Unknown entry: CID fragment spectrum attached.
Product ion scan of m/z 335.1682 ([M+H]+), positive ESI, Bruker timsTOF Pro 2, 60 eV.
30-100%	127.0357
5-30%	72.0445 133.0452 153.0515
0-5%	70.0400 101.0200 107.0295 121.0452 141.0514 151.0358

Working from [M+H]+: M = 335.1682 - 1.0073 = 334.1609 Da.
40 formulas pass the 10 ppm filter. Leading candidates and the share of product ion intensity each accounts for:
C17H20F2N4O +1.2 ppm, 100%
C14H21F3N4O2 -2.2 ppm, 93%
C15H25F2N2O2P -3.7 ppm, 92%
C10H17F3N10 +5.8 ppm, 96%
C14H24F2N4OS -8.9 ppm, 93%
Final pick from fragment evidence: C17H20F2N4O, at +1.2 ppm, RDBE 9.
Which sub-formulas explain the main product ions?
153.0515 C9H7F2+, loss of C8H14N4O
141.0514 C8H7F2+, loss of C9H14N4O
133.0452 C9H6F+, loss of C8H15FN4O
127.0357 C7H5F2+, loss of C10H16N4O
72.0445 C3H6NO+, loss of C14H15F2N3
Compound: N-{[1-(2,6-difluorophenyl)cyclopentyl]methyl}-3-(1H-1,2,4-triazol-1-yl)propanamide. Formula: C17H20F2N4O. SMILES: O=C(CCn1cncn1)NCC1(c2c(F)cccc2F)CCCC1.
